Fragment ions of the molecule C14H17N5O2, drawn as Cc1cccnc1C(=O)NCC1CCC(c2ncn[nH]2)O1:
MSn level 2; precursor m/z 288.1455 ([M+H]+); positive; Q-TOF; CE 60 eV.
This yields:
+++ over 30%: 92.051 [C6H6N+]. ++ 5 to 30%: 134.072 [C7H8N3+], 108.056 [C5H6N3+], 98.036 [C3H4N3O+]. + up to 5%: 96.057 [C4H6N3+], 83.050 [C5H7O+], 82.041 [C3H4N3+], 80.051 [C5H6N+].
